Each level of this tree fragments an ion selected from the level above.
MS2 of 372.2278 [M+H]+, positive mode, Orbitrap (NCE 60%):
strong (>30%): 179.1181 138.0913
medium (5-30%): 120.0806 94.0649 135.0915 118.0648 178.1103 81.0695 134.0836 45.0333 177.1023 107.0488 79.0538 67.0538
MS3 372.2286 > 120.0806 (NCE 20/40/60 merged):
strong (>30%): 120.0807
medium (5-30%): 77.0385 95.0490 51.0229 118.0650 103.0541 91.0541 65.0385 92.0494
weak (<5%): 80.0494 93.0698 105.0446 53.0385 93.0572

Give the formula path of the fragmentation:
C21H30N3O3+ -(C13H20N2O3)-> C8H10N+
1. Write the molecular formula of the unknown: C21H29N3O3
2. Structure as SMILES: CC(C)Oc1cccc(CC(=O)NC2CCc3c(nc(C)n3CCO)C2)c1
